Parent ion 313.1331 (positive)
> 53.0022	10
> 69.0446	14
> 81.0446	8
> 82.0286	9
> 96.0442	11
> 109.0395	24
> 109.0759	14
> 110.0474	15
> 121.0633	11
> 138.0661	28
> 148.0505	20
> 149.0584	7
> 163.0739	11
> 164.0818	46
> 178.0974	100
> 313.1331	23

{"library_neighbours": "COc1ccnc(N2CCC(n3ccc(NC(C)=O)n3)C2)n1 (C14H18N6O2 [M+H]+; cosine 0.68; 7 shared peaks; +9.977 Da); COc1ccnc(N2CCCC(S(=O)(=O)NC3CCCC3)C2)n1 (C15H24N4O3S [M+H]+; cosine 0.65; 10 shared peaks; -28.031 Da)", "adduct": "[M+H]+", "candidate_formulas": "C13H20N4O3S (+0.7 ppm), C13H18ClFN6 (-2.3 ppm), C8H21ClN8OS (+3.4 ppm); 20 CHNOPSFCl formulas within 5 ppm", "formula": "C13H20N4O3S", "fragments": "178.0974 C9H12N3O+; 164.0818 C8H10N3O+; 163.0739 C8H9N3O+; 148.0505 C7H6N3O+; 138.0661 C6H8N3O+; 110.0474 C5H6N2O+; 109.0395 C5H5N2O+; 69.0446 C3H5N2+", "smiles": "COc1ccnc(N2CCC(N(C)S(=O)(=O)C3CC3)C2)n1", "name": "N-[1-(4-methoxypyrimidin-2-yl)pyrrolidin-3-yl]-N-methylcyclopropanesulfonamide", "instrument": "Orbitrap ID-X, MSn scans merged into one pseudo-MS2", "collision_energy": "NCE 20/40/45/60 merged"}
